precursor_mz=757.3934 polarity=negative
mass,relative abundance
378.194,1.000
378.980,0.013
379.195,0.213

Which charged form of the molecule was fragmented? [2M-H]-. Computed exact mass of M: 379.2008. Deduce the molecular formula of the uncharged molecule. C21H25N5O2. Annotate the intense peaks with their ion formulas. 378.194 C21H24N5O2-. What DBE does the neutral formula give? 12. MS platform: Bruker timsTOF Pro 2. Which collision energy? 20 eV. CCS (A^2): 277.0.
